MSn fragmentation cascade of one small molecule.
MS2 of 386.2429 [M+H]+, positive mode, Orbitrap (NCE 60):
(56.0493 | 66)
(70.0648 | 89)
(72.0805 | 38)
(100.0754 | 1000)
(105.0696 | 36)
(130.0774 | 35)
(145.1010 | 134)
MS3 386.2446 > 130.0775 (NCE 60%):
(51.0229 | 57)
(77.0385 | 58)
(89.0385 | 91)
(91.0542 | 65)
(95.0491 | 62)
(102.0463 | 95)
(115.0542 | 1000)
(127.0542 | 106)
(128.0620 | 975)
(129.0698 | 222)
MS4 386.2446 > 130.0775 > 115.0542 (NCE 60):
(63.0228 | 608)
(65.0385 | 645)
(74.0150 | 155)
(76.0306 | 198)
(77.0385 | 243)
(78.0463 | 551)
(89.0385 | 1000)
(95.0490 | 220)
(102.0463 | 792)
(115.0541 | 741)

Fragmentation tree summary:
C22H32N3O3+ -(C12H22N3O3)-> C10H10+ -(CH3)-> C9H7+
What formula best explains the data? C22H31N3O3
Molecular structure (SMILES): Cc1cc(C)cc(C2(C(=O)N3CCN(C(=O)CN4CCOCC4)CC3)CC2)c1
